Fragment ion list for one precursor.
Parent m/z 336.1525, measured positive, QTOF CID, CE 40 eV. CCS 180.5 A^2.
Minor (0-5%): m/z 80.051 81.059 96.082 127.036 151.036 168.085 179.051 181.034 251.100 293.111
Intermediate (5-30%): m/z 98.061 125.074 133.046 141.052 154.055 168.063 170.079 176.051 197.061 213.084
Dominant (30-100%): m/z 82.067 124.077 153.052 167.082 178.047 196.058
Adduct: [M+H]+
Precursor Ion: C17H20F2N3O2+
Formula: C17H19F2N3O2
Groups: urea; benzene ring; aryl fluoride
Smiles: Cc1noc(C)c1C(C)NC(=O)N1CCc2c(F)cc(F)cc2C1
